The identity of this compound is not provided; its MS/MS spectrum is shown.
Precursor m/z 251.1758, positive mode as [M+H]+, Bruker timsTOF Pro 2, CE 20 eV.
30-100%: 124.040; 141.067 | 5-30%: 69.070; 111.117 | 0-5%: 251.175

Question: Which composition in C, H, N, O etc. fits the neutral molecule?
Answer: C14H22N2O2
Question: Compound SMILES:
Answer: CCc1ocnc1C(=O)NC1CCCC(C)CC1
